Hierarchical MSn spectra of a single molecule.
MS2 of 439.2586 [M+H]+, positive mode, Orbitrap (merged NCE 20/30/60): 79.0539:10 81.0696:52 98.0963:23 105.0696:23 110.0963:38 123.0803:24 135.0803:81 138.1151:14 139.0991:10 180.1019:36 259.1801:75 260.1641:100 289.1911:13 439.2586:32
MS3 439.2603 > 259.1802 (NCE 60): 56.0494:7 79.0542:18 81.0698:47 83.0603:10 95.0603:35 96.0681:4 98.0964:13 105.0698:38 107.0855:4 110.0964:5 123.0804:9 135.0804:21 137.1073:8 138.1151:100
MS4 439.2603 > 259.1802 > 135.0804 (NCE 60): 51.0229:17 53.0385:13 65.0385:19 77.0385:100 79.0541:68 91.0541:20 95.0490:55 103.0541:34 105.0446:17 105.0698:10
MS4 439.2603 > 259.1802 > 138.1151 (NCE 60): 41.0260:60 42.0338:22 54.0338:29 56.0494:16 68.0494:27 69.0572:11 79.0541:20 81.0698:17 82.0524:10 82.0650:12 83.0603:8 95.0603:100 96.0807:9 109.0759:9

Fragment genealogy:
C26H35N2O4+ -(C10H12O3)-> C16H23N2O+ -(C7H12N2)-> C9H11O+
C26H35N2O4+ -(C10H12O3)-> C16H23N2O+ -(C8H9O)-> C8H14N2+
Q: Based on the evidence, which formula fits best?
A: C26H34N2O4
Q: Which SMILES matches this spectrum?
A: Cc1ccc(C)c(OCC(=O)NC2CCCCC2NC(=O)COc2cc(C)ccc2C)c1
